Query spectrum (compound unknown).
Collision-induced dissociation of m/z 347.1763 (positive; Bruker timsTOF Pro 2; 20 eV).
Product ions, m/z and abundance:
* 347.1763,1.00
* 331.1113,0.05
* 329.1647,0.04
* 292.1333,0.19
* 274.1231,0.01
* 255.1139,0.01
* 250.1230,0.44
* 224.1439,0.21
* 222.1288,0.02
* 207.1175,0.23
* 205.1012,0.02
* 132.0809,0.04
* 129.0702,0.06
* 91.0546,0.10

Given [M+H]+, one obtains M = 347.1763 - 1.0073 = 346.1690 Da.
Candidates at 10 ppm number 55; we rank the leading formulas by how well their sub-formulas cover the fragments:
C22H22N2O2 +2.6 ppm, 97%
C12H20F2N8O2 +3.7 ppm, 97%
C15H19FN8O +7.0 ppm, 96%
C17H23ClN6 +5.1 ppm, 92%
Coverage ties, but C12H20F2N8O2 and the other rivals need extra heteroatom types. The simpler C22H22N2O2 is right (+2.6 ppm; RDBE 13).
Product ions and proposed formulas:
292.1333 C19H18NO2+, loss of C3H5N
250.1230 C17H16NO+, loss of C5H7NO
224.1439 C16H18N+, loss of C6H5NO2
207.1175 C16H15+, loss of C6H8N2O2
91.0546 C7H7+, loss of C15H16N2O2; benzyl/tropylium
Assign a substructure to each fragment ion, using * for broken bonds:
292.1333 *C(=O)CC(=O)N1CCc2ccccc2C1Cc1ccccc1
250.1230 *C(=O)N1CCc2ccccc2C1Cc1ccccc1
224.1439 *N1CCc2ccccc2C1Cc1ccccc1
207.1175 *CCc1ccccc1C(*)Cc1ccccc1
Compound: C#CCNC(=O)CC(=O)N1CCc2ccccc2C1Cc1ccccc1; Formula: C22H22N2O2
